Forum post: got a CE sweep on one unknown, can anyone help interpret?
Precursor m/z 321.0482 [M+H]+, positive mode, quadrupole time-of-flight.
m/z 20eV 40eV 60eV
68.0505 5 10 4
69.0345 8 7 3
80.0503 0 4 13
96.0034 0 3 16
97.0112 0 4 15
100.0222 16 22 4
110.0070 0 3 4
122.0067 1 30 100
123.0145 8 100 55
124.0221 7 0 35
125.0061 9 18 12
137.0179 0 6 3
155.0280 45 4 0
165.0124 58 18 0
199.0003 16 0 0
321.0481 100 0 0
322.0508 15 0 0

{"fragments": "199.0003 C7H7N2OS2+; 165.0124 C7H5N2OS+; 155.0280 C6H7N2OS+; 97.0112 C5H5S+; 96.0034 C5H4S+", "formula": "C13H12N4O2S2", "name": "2-{[(5-cyclopropyl-1,2,4-oxadiazol-3-yl)methyl]sulfanyl}-5-(3-methylthiophen-2-yl)-1,3,4-oxadiazole", "smiles": "Cc1ccsc1-c1nnc(SCc2noc(C3CC3)n2)o1"}
